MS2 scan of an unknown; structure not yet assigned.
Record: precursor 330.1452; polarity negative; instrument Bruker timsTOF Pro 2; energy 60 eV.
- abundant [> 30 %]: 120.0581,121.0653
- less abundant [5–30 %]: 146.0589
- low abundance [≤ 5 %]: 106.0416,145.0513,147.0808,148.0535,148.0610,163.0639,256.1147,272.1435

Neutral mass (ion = [M-H]-): 330.1452 + 1.0073 = 331.1525 Da.
45 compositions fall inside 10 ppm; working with C17H21N3O4 (-2.2 ppm; RDBE 9).
Peak-by-peak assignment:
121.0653 C8H9O-, loss of C9H11N3O3
120.0581 C6H6N3-, loss of C11H14O4
Structural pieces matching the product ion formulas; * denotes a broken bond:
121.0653 *Oc1c(C)cc(*)cc1C
Everything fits 2-(2,6-dimethyl-4-{[1-(1-methyl-1H-pyrazol-4-yl)ethyl]carbamoyl}phenoxy)acetic acid, C17H21N3O4, SMILES Cc1cc(C(=O)NC(C)c2cnn(C)c2)cc(C)c1OCC(=O)O.
